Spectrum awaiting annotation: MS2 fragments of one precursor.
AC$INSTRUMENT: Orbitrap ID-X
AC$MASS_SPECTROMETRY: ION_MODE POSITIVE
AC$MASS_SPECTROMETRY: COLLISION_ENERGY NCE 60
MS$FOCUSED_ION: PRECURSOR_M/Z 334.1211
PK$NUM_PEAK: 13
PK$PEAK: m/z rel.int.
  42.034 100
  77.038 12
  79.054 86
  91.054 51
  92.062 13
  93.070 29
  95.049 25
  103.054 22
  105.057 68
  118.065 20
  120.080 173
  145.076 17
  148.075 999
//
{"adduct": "[M+H]+", "formula": "C16H19N3O3S", "smiles": "CCOC(=O)c1sc(NC(=O)c2ccc(N(C)C)cc2)nc1C"}
